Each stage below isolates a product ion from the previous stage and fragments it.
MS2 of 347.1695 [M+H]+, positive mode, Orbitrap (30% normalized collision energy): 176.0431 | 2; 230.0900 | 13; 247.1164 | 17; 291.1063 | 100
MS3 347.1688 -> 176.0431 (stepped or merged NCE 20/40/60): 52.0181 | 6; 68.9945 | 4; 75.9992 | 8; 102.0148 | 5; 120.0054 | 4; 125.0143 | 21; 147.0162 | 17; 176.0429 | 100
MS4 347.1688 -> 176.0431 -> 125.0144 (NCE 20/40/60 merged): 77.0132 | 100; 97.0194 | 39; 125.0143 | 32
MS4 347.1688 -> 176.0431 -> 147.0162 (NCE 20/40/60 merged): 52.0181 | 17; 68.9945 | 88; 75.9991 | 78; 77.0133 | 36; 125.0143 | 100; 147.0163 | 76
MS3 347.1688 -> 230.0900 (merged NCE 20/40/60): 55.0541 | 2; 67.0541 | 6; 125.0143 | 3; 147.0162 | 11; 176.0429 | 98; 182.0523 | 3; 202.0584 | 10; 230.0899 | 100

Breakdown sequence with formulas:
C15H22F3N4O2+ -(C9H17NO2)-> C6H5F3N3+ -(CH3N)-> C5H2F3N2+
C15H22F3N4O2+ -(C5H11NO2)-> C10H11F3N3+
FORMULA: C15H21F3N4O2
SMILES: CC(C)(C)OC(=O)NC1CCN(c2cc(C(F)(F)F)ncn2)CC1
